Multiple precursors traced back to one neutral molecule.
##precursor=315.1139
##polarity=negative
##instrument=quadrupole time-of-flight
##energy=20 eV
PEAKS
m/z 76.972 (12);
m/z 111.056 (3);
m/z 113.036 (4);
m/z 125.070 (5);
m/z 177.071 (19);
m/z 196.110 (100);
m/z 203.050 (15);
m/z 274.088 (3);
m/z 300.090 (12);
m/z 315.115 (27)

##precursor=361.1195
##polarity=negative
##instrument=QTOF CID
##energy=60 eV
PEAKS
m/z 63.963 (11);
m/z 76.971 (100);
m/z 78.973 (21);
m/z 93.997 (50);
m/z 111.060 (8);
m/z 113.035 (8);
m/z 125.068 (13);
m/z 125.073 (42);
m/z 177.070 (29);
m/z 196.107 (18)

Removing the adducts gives 316.1212 from 315.1139 as [M-H]-, 316.1213 from 361.1195 as [M+HCOO]-.
So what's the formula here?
C12H20N4O4S
Major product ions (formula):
from the [M+HCOO]- precursor, 177.070 C6H13N2O2S-, 125.073 C6H9N2O-, 93.997 CH4NO2S-, 78.973 HNO2S-, 76.971 CHO2S-
Molecular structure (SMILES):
C1CCC(CNC(=O)Nc2c(C)noc2C)N1S(C)(=O)=O
What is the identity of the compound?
3-(3,5-dimethyl-1,2-oxazol-4-yl)-1-{[(2R)-1-methanesulfonylpyrrolidin-2-yl]methyl}urea
